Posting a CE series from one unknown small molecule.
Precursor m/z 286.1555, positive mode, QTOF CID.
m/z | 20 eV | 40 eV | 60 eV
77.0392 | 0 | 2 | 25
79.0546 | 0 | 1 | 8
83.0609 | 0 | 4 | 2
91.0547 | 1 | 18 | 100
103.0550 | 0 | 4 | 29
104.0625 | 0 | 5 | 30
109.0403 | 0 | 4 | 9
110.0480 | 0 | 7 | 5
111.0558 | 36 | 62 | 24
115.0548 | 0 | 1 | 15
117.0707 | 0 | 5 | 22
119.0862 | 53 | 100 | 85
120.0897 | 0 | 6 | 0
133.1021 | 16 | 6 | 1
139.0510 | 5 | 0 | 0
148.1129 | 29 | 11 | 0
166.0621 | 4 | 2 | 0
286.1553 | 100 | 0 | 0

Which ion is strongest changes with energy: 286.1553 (C16H20N3O2+) at the low end, 91.0547 (C7H7+) at the high end.
1. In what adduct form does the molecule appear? [M+H]+
2. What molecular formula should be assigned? C16H19N3O2
3. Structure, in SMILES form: COc1nccc(C(=O)N(C)Cc2cc(C)ccc2C)n1
